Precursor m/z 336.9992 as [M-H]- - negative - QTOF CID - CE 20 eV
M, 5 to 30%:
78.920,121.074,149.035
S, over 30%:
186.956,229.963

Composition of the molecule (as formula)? C14H12BrFN2O2
Elucidated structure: O=C(Cc1cc(F)ccc1Br)NCc1ccc(O)nc1
